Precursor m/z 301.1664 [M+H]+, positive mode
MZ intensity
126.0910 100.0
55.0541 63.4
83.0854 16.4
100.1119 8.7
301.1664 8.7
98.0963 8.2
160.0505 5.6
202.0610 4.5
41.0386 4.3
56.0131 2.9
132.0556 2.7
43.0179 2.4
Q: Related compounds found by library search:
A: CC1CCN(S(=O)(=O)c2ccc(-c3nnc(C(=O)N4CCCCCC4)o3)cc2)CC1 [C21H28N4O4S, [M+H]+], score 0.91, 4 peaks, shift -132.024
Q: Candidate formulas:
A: C9H20N10S (-0.6 ppm), C8H22ClFN8O (+0.7 ppm), C16H20N4O2 (+1.7 ppm), C14H25N2O3P (-3.9 ppm), C11H21ClN8 (+4.5 ppm); 13 CHNOPSFCl formulas within 5 ppm
Q: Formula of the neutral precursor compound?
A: C16H20N4O2
Q: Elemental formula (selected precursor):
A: C16H21N4O2+
Q: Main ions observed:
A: 202.0610 C10H8N3O2+; 160.0505 C8H6N3O+; 126.0910 C7H12NO+; 100.1119 C6H14N+; 98.0963 C6H12N+; 83.0854 C6H11+; 55.0541 C4H7+; 41.0386 C3H5+
Q: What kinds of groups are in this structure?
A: urea, benzene ring
Q: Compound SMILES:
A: Cc1nc(-c2ccccc2NC(=O)N2CCCCCC2)no1
Q: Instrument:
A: Orbitrap ID-X, MSn scans merged into one pseudo-MS2
Q: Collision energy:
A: merged NCE 15/20/40/60
